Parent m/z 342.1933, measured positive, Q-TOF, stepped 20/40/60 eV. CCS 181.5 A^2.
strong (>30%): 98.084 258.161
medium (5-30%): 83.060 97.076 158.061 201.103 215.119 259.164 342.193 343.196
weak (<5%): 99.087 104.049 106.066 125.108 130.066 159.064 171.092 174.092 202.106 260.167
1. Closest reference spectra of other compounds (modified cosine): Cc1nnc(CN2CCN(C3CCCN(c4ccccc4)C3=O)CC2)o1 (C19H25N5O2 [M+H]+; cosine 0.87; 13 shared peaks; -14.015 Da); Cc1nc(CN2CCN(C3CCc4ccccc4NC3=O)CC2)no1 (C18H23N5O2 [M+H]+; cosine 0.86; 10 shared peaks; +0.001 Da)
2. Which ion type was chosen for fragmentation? [M+H]+
3. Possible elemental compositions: C18H23N5O2 (+2.5 ppm), C14H31NO6S (-3.5 ppm), C23H23N3 (-9.3 ppm); 32 CHNOPSFCl formulas within 10 ppm
4. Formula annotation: C18H23N5O2
5. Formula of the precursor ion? C18H24N5O2+
6. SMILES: Cc1nnc(CN2CCN(C3CCN(c4ccccc4)C3=O)CC2)o1
7. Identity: 3-{4-[(5-methyl-1,3,4-oxadiazol-2-yl)methyl]piperazin-1-yl}-1-phenylpyrrolidin-2-one
